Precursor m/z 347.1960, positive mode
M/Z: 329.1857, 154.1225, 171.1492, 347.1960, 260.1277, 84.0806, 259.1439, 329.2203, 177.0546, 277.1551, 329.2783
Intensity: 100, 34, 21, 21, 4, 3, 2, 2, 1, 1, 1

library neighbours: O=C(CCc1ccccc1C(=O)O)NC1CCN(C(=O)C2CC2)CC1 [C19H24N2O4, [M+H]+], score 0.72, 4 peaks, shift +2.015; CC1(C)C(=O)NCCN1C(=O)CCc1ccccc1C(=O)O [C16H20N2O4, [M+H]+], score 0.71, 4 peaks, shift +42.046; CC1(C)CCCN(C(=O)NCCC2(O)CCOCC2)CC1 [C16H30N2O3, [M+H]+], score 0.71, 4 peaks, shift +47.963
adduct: [M+H]+
neutral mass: 346.1893
formula: C19H26N2O4
precursor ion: C19H27N2O4+
fragments: 329.1857 C19H25N2O3+, 171.1492 C9H19N2O+, 154.1225 C9H16NO+
neutral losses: H2O (water) to 329.1857
smiles: N1(C(=O)CCc2ccccc2C(=O)O)CCCC(NC(=O)C(C)C)C1
instrument: Orbitrap ID-X
collision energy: 15% (normalized)
